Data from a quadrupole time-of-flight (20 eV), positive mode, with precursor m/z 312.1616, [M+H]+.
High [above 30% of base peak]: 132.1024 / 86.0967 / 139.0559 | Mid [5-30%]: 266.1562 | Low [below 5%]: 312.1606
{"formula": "C16H22FNO4", "smiles": "COc1ccc(CCC(=O)NC(C)(C(=O)O)C(C)C)cc1F", "name": "2-[3-(3-fluoro-4-methoxyphenyl)propanamido]-2,3-dimethylbutanoic acid"}
